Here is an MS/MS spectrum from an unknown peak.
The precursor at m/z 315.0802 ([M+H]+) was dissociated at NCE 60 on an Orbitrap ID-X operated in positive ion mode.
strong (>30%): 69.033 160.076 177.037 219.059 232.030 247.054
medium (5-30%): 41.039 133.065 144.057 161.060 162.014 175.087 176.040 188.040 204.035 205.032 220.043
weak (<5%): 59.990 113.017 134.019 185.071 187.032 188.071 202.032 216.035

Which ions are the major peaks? 247.054 C12H11N2O2S+, 232.030 C11H8N2O2S+, 219.059 C11H11N2OS+, 204.035 C10H8N2OS+, 69.033 C4H5O+
Which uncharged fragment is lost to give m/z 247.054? C4H4O
Candidate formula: C16H14N2O3S
Can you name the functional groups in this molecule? amide, methoxy, benzene ring, furan, thiazole
SMILES: COc1ccc2oc(-c3csc(NC(=O)C4CC4)n3)cc2c1
